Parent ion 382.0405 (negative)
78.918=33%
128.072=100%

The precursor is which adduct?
[M-H]-
Neutral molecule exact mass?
383.0481
Molecular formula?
C15H18BrN3O4
What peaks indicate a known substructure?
78.918 = bromide
Any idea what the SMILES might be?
CN(CC(=O)N1CCC(C(=O)O)CC1)C(=O)c1ccncc1Br
Which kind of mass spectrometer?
Bruker timsTOF Pro 2
Energy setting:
40 eV
Collision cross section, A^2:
174.3
